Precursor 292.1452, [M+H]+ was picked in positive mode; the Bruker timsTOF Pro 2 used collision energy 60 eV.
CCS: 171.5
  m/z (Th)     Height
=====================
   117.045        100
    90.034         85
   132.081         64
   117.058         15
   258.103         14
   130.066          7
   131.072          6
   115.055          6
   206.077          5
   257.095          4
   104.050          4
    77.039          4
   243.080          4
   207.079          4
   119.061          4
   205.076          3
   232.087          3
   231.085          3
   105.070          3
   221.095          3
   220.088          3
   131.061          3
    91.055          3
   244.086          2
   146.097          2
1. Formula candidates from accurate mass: C7H20ClF2N7O (-2.3 ppm), C18H17N3O (+2.6 ppm), C11H14FN9 (+7.9 ppm), C9H20F3N3O4 (-9.2 ppm); 20 CHNOPSFCl formulas within 10 ppm
2. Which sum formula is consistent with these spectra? C18H17N3O
3. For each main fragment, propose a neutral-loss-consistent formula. 258.103 C17H12N3+; 132.081 C9H10N+; 117.058 C8H7N+; 117.045 C7H5N2+; 90.034 C6H4N+
4. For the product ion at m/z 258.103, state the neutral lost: CH6O
5. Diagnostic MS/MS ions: 77.039 = phenyl
6. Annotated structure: Cc1nc(C(=O)N2c3ccccc3CCC2C)ccc1C#N
7. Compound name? 2-methyl-6-(2-methyl-1,2,3,4-tetrahydroquinoline-1-carbonyl)pyridine-3-carbonitrile
